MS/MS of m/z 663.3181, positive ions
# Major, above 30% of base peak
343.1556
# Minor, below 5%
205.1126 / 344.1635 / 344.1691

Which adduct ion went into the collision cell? [2M+Na]+
Candidate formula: C16H21FN4O2
Instrument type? Bruker timsTOF Pro 2
Which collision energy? 20 eV
CCS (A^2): 247.9
